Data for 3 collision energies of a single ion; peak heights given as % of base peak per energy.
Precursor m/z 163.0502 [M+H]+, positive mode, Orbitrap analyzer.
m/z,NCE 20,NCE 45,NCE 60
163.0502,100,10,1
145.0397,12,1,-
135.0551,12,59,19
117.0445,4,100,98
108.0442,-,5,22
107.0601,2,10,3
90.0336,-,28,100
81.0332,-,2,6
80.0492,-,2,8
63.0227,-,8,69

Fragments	145.0397 C8H5N2O+, 135.0551 C7H7N2O+, 117.0445 C7H5N2+
Formula	C8H6N2O2
Smiles	c1c(C(=O)O)ncn2cccc12
Name	Pyrrolo[1,2-c]pyrimidine-3-carboxylic acid
